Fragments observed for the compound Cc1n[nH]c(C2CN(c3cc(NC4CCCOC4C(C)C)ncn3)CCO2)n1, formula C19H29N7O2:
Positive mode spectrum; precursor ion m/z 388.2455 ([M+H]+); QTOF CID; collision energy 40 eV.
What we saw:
Tall (> 30 %)	388.2458, 137.0827, 262.1420
Medium (5–30 %)	263.1875, 71.0500, 110.0722, 127.1122
Short (≤ 5 %)	191.1051
